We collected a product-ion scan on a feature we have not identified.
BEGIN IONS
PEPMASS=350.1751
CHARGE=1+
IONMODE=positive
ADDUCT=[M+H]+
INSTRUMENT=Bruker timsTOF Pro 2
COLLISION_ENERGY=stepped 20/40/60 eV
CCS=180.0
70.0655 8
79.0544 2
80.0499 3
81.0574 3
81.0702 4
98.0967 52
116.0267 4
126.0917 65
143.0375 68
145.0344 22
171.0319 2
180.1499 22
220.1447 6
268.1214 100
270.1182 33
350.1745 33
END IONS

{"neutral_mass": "349.1669", "precursor_ion": "C17H25ClN5O+", "fragments": "268.1214 C13H19ClN3O+; 220.1447 C12H18N3O+; 180.1499 C10H18N3+; 143.0375 C6H8ClN2+; 126.0917 C7H12NO+; 98.0967 C6H12N+; 81.0702 C6H9+; 70.0655 C4H8N+", "formula": "C17H24ClN5O", "rdbe": "8", "groups": "amide, piperidine, pyrazole, aryl chloride", "smiles": "Cc1cnn(CC2CCCCN2C(=O)Cn2nc(C)c(Cl)c2C)c1"}
